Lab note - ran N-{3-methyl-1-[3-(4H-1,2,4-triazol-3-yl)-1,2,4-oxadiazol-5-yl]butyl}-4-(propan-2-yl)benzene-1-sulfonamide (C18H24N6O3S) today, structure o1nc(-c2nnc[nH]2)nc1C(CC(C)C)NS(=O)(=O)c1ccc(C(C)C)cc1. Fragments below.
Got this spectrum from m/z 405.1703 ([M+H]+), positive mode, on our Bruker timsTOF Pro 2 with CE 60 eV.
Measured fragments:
77.0396 5 C6H5+
91.0548 100 C7H7+
103.0563 5
110.0494 3
115.0541 3
115.0575 2
117.0703 9 C9H9+
119.0861 28 C9H11+
131.0628 2
138.0413 11 C4H4N5O+
147.0919 9
CCS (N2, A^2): 211.0
